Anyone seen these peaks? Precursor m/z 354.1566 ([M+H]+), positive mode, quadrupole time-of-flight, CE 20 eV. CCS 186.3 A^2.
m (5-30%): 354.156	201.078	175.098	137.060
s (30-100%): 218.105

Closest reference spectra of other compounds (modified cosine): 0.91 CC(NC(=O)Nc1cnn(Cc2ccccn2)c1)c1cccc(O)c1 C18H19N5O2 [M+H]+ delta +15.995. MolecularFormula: C18H19N5O3. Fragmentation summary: 218.105 C10H12N5O+; 201.078 C10H9N4O+; 175.098 C9H11N4+; 137.060 C8H9O2+. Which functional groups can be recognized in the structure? phenol, alcohol, urea, benzene ring, pyridine, pyrazole. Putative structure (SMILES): O=C(Nc1ccn(Cc2ccccn2)n1)NC(CO)c1cccc(O)c1. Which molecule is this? 1-[2-hydroxy-1-(3-hydroxyphenyl)ethyl]-3-{1-[(pyridin-2-yl)methyl]-1H-pyrazol-3-yl}urea.
